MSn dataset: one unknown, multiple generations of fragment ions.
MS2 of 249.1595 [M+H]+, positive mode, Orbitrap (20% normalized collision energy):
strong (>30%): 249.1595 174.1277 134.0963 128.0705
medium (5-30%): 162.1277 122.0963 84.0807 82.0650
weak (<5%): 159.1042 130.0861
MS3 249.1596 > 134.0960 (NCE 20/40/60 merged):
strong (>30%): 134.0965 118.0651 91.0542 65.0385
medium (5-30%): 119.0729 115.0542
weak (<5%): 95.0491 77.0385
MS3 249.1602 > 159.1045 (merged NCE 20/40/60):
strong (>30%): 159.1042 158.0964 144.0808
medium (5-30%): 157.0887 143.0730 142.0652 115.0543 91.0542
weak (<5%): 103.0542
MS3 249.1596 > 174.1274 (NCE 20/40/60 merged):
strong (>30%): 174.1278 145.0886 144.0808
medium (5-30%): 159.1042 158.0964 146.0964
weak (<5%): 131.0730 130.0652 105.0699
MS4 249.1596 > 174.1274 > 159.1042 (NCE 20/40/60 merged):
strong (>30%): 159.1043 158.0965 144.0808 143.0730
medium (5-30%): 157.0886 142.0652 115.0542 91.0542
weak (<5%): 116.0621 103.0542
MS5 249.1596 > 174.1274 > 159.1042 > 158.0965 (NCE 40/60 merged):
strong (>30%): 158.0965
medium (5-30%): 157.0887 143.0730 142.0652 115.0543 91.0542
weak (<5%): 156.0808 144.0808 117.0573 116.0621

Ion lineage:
C14H21N2O2+ -(C5H9NO2)-> C9H12N+
C14H21N2O2+ -(C3H8NO2)-> C11H13N+
C14H21N2O2+ -(C2H5NO2)-> C12H16N+ -(CH3)-> C11H13N+ -(H)-> C11H12N+
From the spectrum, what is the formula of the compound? C14H20N2O2. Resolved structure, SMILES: CCC1CN(C)c2ccccc2CN1CC(=O)O.
